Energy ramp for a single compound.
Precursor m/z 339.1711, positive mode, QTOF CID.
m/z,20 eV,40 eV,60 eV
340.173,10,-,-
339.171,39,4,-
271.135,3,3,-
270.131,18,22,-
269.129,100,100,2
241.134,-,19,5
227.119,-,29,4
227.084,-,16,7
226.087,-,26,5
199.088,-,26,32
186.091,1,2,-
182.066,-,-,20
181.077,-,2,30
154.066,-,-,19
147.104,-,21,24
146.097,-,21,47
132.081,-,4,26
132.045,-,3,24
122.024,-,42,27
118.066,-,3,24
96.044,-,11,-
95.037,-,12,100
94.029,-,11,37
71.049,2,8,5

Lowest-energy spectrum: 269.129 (C16H17N2O2+) on top. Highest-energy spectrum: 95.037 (C5H5NO+) on top.
Which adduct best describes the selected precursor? [M+H]+. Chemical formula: C20H22N2O3. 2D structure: c1ccc2c(c1)N(C(=O)c1ccnc(OC3CCOC3)c1)CC(C)C2. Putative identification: 3-methyl-1-[2-(oxolan-3-yloxy)pyridine-4-carbonyl]-1,2,3,4-tetrahydroquinoline.
